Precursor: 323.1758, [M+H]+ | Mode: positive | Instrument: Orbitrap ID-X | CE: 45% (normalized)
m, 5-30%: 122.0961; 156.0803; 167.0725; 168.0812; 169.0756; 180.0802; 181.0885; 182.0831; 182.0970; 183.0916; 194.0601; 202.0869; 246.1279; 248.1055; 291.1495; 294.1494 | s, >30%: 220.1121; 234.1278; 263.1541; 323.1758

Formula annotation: C20H22N2O2. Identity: Strictamine. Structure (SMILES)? CC=C1CN2CCC34C(=Nc5ccccc53)C2CC1C4C(=O)OC.
